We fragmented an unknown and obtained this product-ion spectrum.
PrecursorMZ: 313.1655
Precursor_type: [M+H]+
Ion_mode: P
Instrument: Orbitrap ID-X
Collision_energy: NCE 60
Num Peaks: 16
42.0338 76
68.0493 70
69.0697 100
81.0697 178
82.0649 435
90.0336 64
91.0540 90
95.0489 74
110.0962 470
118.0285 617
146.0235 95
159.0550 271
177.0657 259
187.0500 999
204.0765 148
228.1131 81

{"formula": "C17H20N4O2", "smiles": "Cc1nc2cc(C(=O)NC3CCNC34CCC4)ccc2c(=O)[nH]1"}
